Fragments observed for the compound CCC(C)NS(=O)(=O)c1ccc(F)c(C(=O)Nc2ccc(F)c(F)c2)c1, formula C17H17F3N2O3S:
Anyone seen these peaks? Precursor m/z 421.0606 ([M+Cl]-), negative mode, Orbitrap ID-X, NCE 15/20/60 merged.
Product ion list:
strong (>30%): 136.043 385.082
medium (5-30%): 63.962 64.970 110.017 111.025 230.065 421.059
